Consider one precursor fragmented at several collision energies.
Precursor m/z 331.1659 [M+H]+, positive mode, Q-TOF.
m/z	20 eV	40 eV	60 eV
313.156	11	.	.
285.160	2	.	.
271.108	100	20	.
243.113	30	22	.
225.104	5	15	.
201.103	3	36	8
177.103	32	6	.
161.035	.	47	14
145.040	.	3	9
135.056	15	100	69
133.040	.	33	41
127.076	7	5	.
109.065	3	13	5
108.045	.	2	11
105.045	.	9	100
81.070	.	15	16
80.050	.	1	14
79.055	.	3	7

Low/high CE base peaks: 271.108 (C15H15N2O3+) / 105.045 (C6H5N2+).
FORMULA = C18H22N2O4
SMILES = C1CCC(CC(=O)Nc2cc(C#N)ccc2OC(C)C)(C(=O)O)C1
NAME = 1-({[5-cyano-2-(propan-2-yloxy)phenyl]carbamoyl}methyl)cyclopentane-1-carboxylic acid
